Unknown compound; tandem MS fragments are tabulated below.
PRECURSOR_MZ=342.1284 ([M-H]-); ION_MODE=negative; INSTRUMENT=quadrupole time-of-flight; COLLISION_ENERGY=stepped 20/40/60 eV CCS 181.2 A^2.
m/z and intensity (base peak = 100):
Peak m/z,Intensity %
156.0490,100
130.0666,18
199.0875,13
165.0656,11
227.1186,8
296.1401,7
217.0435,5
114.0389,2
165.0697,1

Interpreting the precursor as [M-H]- gives M = 342.1284 + 1.0073, i.e. 343.1357 Da.
Taking C18H21N3O2S from the 58 candidates at 10 ppm (+0.7 ppm error, RDBE 10).
Major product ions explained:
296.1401 C17H18N3O2-, loss of CH2S
217.0435 C11H9N2OS-, loss of C7H11NO
199.0875 C12H11N2O-, loss of C6H9NOS
165.0656 C8H9N2O2-, loss of C10H11NS
156.0490 C7H10NOS-, loss of C11H10N2O
130.0666 C9H8N-, loss of C9H12N2O2S
Cleaved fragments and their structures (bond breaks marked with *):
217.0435 *SCN(*)C(=O)c1cc2ccccc2n1C
156.0490 *SCC(*)C(=O)NCC1CC1
130.0666 *c1cc2ccccc2n1C
Note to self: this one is Cn1c(C(=O)N2CSCC2C(=O)NCC2CC2)cc2ccccc21, C18H21N3O2S.
